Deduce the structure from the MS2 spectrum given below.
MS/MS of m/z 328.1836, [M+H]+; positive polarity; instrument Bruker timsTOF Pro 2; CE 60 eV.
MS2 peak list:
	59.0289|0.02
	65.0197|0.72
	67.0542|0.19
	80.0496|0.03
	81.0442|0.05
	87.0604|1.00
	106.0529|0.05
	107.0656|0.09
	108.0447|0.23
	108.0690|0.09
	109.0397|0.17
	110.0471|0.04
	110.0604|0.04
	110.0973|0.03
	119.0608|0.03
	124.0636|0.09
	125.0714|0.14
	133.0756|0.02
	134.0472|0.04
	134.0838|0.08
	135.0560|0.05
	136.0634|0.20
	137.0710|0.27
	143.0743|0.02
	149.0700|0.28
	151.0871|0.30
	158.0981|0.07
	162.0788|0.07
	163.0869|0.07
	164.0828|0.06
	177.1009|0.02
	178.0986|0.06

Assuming [M+H]+, what neutral mass results? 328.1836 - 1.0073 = 327.1763 Da.
Candidate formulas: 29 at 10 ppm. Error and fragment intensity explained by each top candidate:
C16H23F2N3O2 +1.5 ppm, 100%
C11H24ClF2N7 +4.1 ppm, 85%
C12H19F2N9 +9.7 ppm, 96%
Record: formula C16H23F2N3O2; mass accuracy +1.5 ppm; RDBE 6; chosen by fragment support.
Sub-formulas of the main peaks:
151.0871 C8H11N2O+, loss of C8H13F2NO
149.0700 C8H9N2O+, loss of C8H15F2NO
137.0710 C7H9N2O+, loss of C9H15F2NO
136.0634 C7H8N2O+, loss of C9H16F2NO
108.0447 C6H6NO+, loss of C10H18F2N2O
87.0604 C5H8F+, loss of C11H16FN3O2
65.0197 C2H3F2+, loss of C14H21N3O2
So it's CC(C)(C(=O)N1CCN(c2ccc(OC)cn2)CC1)C(C)(F)F, which fits C16H23F2N3O2.
